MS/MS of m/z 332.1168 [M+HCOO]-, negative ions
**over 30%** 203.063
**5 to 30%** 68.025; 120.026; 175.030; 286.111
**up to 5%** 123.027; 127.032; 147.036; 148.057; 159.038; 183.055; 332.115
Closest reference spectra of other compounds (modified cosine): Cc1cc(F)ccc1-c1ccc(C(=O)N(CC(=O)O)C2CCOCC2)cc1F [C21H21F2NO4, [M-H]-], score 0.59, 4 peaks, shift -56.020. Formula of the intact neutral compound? C14H14FN5O. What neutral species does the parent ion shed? CH2O2 (formic acid from the adduct) to 286.111. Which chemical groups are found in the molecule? alcohol; aniline nitrogen; nitrile; benzene ring; pyrrolidine; aryl fluoride. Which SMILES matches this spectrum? c1(C#N)cc(F)ccc1N1CCC(O)(Cn2ccnn2)C1. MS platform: Bruker timsTOF Pro 2. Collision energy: stepped 20/40/60 eV. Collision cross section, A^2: 172.8.
